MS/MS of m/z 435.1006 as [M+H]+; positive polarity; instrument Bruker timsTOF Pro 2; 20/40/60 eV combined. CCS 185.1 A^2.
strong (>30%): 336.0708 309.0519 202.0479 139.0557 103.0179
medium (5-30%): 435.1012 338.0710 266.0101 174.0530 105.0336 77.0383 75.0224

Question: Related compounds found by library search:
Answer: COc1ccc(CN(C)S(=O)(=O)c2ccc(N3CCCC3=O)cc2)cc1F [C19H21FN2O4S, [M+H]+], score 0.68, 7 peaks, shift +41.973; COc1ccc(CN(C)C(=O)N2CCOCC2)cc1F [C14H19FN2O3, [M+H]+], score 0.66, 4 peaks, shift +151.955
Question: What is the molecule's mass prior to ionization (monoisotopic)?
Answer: 434.0923
Question: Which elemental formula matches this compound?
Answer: C18H18F4N2O4S
Question: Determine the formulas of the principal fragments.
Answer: 336.0708 C16H15FNO4S+, 309.0519 C11H12F3N2O3S+, 202.0479 C9H7F3NO+, 139.0557 C8H8FO+, 103.0179 C7H3O+
Question: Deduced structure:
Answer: COc1ccc(CN(C)S(=O)(=O)c2ccc(C(=O)NCC(F)(F)F)cc2)cc1F
